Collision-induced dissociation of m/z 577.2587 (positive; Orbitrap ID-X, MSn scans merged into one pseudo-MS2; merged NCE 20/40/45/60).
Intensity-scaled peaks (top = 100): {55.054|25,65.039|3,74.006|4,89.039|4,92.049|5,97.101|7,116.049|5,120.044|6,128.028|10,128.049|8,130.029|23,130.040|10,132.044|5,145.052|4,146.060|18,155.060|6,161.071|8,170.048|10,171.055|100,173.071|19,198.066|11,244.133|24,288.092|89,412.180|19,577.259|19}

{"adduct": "[M+H]+", "formula": "C30H36N6O4S", "smiles": "CCOC(=O)c1cccc(NC(=O)CCCCCCCSc2nnc(Cc3nn(C)c(=O)c4ccccc34)n2C)c1", "name": "IL-15-IN-1"}
